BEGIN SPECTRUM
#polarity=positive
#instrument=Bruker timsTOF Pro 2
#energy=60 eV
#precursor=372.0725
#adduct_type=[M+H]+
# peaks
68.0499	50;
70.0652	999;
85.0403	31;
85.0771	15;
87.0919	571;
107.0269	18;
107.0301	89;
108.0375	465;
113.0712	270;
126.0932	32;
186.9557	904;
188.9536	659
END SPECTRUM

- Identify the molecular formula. C15H19BrFN3O2
- PRECURSOR_FORMULA: C15H20BrFN3O2+
- What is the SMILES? CCC(=O)N1CCC(NC(=O)NCc2ccc(Br)c(F)c2)C1
